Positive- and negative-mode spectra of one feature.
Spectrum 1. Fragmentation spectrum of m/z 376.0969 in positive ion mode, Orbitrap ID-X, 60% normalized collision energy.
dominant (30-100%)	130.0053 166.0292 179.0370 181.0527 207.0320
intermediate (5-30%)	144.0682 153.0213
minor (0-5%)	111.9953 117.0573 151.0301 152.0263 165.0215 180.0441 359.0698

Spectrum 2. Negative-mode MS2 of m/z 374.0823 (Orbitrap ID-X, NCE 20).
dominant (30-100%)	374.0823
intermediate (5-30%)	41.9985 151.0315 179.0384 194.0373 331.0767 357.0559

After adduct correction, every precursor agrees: 375.0896 from 376.0969 as [M+H]+; 375.0896 from 374.0823 as [M-H]-.
Which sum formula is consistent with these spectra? C17H15ClFN5O2. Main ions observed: from the [M-H]- precursor, 357.0559 C17H11ClFN4O2-, 331.0767 C16H13ClFN4O-, 194.0373 C8H5FN3O2-, 151.0315 C7H4FN2O-, 41.9985 CNO-. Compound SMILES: CCc1nc2ccc(Cl)cn2c1C(=O)Nc1ccc(F)c(NC(N)=O)c1.
